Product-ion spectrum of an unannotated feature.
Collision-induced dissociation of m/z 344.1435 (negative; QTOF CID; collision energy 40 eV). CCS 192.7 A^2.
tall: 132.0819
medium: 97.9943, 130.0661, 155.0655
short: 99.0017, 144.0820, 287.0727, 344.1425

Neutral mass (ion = [M-H]-): 344.1435 + 1.0073 = 345.1508 Da.
Formula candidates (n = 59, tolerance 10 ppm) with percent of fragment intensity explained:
C18H23N3O2S -0.9 ppm, 100%
C11H23N9S2 -2.9 ppm, 100%
C14H19N9S +6.8 ppm, 100%
Candidates C18H23N3O2S and C11H23N9S2 explain the spectrum equally; C18H23N3O2S is correct (-0.9 ppm, RDBE 9).
With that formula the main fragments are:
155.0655 C7H11N2S-, loss of C11H11NO2
132.0819 C9H10N-, loss of C9H12N2O2S
130.0661 C9H8N-, loss of C9H14N2O2S
97.9943 C3H2N2S-, loss of C15H20NO2
Here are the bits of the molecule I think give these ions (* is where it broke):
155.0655 *Nc1ncc(C(C)(C)C)s1
97.9943 *Nc1ncc(*)s1
It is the C18H23N3O2S compound drawn as CC(C)(C)c1cnc(NC(=O)N2CCOCC2c2ccccc2)s1.
